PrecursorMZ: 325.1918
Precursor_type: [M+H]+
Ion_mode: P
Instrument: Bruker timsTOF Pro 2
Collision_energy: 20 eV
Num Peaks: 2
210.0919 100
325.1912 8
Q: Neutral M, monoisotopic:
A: 324.1838
Q: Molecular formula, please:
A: C20H24N2O2
Q: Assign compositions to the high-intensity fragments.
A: 210.0919 C14H12NO+
Q: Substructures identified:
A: amide, aniline nitrogen, benzene ring
Q: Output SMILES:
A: CC(NC(=O)c1ccccc1N(C)c1ccccc1)C1CCCO1
